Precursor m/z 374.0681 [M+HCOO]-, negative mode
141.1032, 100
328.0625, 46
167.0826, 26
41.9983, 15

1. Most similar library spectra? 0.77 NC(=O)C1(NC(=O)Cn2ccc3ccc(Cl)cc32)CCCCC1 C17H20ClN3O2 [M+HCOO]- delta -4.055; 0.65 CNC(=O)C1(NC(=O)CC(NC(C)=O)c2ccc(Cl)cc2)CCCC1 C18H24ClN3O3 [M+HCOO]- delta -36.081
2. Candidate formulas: C13H8F5N5 (-0.3 ppm), C14H17Cl2N3O2 (+0.3 ppm), C14H13F2NO6 (-3.6 ppm); 41 CHNOPSFCl formulas within 5 ppm
3. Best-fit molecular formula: C14H17Cl2N3O2
4. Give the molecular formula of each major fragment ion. 328.0625 C14H16Cl2N3O2-; 167.0826 C8H11N2O2-; 141.1032 C7H13N2O-
5. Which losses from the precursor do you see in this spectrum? CH2O2 (formic acid from the adduct) to 328.0625
6. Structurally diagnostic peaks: 41.9983 = cyanate
7. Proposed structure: O=C(NNC(=O)C1CCCCC1)Nc1ccc(Cl)c(Cl)c1
8. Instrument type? Orbitrap ID-X, MSn scans merged into one pseudo-MS2
9. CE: NCE 15/20/40/60 merged
